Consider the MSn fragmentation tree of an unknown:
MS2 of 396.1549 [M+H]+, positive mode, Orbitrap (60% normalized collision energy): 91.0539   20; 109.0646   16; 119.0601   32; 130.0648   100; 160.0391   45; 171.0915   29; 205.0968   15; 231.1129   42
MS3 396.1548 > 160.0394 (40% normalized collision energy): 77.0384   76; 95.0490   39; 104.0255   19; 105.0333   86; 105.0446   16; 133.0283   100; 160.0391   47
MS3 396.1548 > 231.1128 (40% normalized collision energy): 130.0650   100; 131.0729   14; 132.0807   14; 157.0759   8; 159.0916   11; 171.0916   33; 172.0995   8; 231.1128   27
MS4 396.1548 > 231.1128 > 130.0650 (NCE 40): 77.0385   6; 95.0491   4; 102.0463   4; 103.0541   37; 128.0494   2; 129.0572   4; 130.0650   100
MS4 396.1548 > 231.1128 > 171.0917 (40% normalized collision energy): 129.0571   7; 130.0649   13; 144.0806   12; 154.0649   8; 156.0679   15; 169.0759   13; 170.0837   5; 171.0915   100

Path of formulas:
C21H22N3O5+ -(C12H16N2O3)-> C9H6NO2+
C21H22N3O5+ -(C8H7NO3)-> C13H15N2O2+ -(C4H7NO2)-> C9H8N+
C21H22N3O5+ -(C8H7NO3)-> C13H15N2O2+ -(C2H4O2)-> C11H11N2+
{"formula": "C21H21N3O5", "smiles": "C1(=O)c2ccccc2C(=O)N1CC(O)CNc1ccc(N2CCOCC2=O)cc1"}
